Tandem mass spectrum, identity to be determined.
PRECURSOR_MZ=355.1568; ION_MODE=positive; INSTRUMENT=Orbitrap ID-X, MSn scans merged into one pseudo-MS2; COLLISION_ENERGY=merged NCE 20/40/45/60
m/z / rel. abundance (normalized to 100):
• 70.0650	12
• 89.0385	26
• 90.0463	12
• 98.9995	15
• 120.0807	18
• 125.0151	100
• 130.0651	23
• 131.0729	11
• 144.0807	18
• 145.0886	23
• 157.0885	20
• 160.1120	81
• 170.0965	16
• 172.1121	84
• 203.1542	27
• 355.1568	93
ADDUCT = [M+H]+
DIAGNOSTIC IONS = 125.0151 = chlorobenzyl
FORMULA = C21H23ClN2O
GROUPS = amide; tertiary amine; benzene ring; piperidine; aryl chloride
SMILES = Cc1ccc2c(c1)C1CN(C)CCC1N2C(=O)Cc1ccc(Cl)cc1
NAME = 5-[(4-chlorophenyl)acetyl]-2,8-dimethyl-2,3,4,4a,5,9b-hexahydro-1H-pyrido[4,3-b]indole
